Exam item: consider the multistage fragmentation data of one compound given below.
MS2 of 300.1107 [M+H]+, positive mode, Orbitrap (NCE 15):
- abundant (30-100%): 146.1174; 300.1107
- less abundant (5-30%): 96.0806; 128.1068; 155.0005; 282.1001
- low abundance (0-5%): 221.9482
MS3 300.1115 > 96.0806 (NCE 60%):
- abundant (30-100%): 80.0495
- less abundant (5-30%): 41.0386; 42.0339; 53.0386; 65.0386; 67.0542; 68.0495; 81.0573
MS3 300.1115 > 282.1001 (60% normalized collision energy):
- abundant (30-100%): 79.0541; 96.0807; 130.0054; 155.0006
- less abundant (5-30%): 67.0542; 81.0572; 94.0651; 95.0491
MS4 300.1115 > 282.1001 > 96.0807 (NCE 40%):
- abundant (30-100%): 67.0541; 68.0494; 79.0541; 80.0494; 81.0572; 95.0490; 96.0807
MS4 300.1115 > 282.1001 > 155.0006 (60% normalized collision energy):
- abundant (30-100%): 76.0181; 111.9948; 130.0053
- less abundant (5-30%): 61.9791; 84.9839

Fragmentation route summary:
C13H19ClN3O3+ -(C7H9ClN2O3)-> C6H10N+
C13H19ClN3O3+ -(H2O)-> C13H17ClN3O2+ -(C7H7ClN2O2)-> C6H10N+
C13H19ClN3O3+ -(H2O)-> C13H17ClN3O2+ -(C7H13NO)-> C6H4ClN2O+
Formula	C13H18ClN3O3
Smiles	COCC1(O)CCN(C(=O)Nc2ccc(Cl)cn2)CC1
